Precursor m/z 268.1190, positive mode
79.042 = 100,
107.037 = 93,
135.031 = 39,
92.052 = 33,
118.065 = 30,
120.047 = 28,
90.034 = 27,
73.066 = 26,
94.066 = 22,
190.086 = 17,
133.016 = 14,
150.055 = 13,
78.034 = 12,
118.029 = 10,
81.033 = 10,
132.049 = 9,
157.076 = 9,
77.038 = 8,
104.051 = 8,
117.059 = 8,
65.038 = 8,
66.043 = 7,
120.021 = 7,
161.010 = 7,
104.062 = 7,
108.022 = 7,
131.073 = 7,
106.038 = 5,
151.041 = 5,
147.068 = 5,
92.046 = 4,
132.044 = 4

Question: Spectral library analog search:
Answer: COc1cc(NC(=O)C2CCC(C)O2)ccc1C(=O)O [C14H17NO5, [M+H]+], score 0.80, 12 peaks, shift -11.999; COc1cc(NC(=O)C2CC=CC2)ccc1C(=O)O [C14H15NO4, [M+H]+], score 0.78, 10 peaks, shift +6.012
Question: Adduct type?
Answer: [M+H]+
Question: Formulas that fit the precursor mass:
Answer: C14H21NS2 (+0.7 ppm), C13H17NO5 (+3.9 ppm), C8H18ClN5O3 (+7.1 ppm); 16 CHNOPSFCl formulas within 10 ppm
Question: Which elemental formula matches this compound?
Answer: C13H17NO5
Question: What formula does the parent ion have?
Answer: C13H18NO5+
Question: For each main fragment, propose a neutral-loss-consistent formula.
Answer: 190.086 C11H12NO2+, 150.055 C8H8NO2+, 135.031 C7H5NO2+, 133.016 C7H3NO2+, 107.037 C6H5NO+, 94.066 C6H8N+, 90.034 C6H4N+, 73.066 C4H9O+
Question: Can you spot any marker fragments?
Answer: 77.038 = phenyl
Question: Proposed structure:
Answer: CCC(OC)C(=O)Nc1ccc(C(=O)O)c(OC)c1
Question: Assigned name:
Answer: 2-methoxy-4-(2-methoxybutanamido)benzoic acid
Question: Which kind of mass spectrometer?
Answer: Bruker timsTOF Pro 2
Question: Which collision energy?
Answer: 60 eV
